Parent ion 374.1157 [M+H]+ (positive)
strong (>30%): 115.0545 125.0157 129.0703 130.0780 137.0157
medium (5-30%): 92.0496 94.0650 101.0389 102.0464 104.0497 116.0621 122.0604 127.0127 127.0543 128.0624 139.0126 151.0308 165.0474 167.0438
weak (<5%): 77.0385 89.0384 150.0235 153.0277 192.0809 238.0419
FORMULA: C20H20ClNO4
FRAGMENTS: 137.0157 C8H6Cl+, 130.0780 C10H10+, 129.0703 C10H9+
SMILES: COC(=O)COc1cccc(NC(=O)C2(c3cccc(Cl)c3)CCC2)c1
NAME: methyl 2-{3-[1-(3-chlorophenyl)cyclobutaneamido]phenoxy}acetate
INSTRUMENT: Bruker timsTOF Pro 2
COLLISION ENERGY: 60 eV
CCS: 189.4
